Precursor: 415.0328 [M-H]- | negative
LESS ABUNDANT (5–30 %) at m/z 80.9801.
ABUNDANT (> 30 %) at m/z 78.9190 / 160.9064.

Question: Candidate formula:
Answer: C16H21BrN2O4S
Question: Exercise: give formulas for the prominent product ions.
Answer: 160.9064 C4H2BrS-; 80.9801 C4HS-; 78.9190 Br-
Question: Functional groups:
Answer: ester; amide; piperidine; thiophene; aryl bromide
Question: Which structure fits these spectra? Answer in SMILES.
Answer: C1CN(C(=O)C(C)NC(=O)c2ccc(Br)s2)CCC1C(=O)OCC
Question: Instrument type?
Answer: Bruker timsTOF Pro 2
Question: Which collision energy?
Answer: 40 eV
Question: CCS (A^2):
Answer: 185.7
